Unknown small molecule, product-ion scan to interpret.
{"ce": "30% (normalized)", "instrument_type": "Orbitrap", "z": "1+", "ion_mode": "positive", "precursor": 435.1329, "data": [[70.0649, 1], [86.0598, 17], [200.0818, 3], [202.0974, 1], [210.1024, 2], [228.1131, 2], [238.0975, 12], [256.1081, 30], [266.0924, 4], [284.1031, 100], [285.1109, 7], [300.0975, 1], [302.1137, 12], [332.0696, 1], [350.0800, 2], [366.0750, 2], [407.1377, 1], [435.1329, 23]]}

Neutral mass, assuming [M+H]+: 435.1329 - 1.0073 = 434.1256 Da.
Formula: C19H22N4O6S, -0.9 ppm, RDBE 11 (one of 128 candidates at 5 ppm).
Assigned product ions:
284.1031 C15H14N3O3+, loss of C4H9NO3S
266.0924 C15H12N3O2+, loss of C4H11NO4S
256.1081 C14H14N3O2+, loss of C5H9NO4S
238.0975 C14H12N3O+, loss of C5H11NO5S
86.0598 C4H8NO+, loss of C15H15N3O5S
Fragmentation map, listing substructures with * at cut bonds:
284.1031 *c1cc(-c2c(C)nn3c2NC(=O)CCC3=O)ccc1OC
86.0598 *N1CCOCC1
The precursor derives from 3-[4-METHOXY-3-(MORPHOLINE-4-SULFONYL)PHENYL]-2-METHYL-4H,5H,6H,7H,8H-PYRAZOLO[1,5-A][1,3]DIAZEPINE-5,8-DIONE (C19H22N4O6S), SMILES COc1ccc(-c2c(C)nn3c2NC(=O)CCC3=O)cc1S(=O)(=O)N1CCOCC1.
